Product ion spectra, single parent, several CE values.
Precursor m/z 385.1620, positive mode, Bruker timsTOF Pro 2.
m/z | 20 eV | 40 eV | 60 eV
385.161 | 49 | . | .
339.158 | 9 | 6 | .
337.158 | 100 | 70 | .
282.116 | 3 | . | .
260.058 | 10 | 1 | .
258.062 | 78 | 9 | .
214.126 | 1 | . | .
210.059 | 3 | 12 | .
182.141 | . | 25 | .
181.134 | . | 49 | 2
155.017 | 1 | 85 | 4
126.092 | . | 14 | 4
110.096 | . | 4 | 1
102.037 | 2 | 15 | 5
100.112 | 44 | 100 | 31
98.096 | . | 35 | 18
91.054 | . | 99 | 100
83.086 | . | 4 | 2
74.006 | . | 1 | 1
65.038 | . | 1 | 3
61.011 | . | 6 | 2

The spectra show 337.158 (C17H25N2O3S+) as the strongest signal at low energy, with 91.054 (C7H7+) taking its place at high energy.
Q: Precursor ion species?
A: [M+H]+
Q: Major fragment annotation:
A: 337.158 C17H25N2O3S+, 258.062 C11H16NO2S2+, 210.059 C10H12NO2S+, 182.141 C10H18N2O+, 181.134 C10H17N2O+, 155.017 C7H7O2S+, 126.092 C7H12NO+, 102.037 C4H8NS+
Q: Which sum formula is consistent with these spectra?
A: C18H28N2O3S2
Q: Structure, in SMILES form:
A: CSCCC(NS(=O)(=O)c1ccc(C)cc1)C(=O)N1CCC(C)CC1
